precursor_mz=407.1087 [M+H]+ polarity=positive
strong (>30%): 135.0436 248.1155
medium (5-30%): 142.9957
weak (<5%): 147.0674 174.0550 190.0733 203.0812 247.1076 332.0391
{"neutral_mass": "406.0999", "formula": "C19H19FN2O5S", "fragments": "248.1155 C13H16N2O3+; 190.0733 C10H10N2O2+; 142.9957 C6H4FOS+", "groups": "sulfone, methoxy, benzene ring, aryl fluoride", "smiles": "COCCNc1oc(-c2ccc(OC)cc2)nc1S(=O)(=O)c1ccc(F)cc1", "instrument": "Orbitrap ID-X", "collision_energy": "NCE 30%"}
